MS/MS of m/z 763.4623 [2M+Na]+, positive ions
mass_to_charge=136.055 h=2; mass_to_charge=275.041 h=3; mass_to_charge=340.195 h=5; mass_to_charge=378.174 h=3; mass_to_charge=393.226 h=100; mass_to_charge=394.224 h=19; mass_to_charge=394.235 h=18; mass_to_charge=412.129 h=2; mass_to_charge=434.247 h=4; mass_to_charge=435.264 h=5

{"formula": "C21H30N4O2", "instrument": "Bruker timsTOF Pro 2", "collision_energy": "20 eV", "ccs": "279.8"}
